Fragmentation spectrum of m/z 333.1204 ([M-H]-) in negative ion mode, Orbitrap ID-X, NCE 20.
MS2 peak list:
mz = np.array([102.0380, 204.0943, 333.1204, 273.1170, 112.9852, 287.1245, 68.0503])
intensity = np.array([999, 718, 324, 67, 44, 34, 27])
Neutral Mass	334.1264
Formula	C16H19FN4OS
Smiles	Cc1cc(C)n(-c2ccc(NC(=O)N3CCSCC3)cc2F)n1
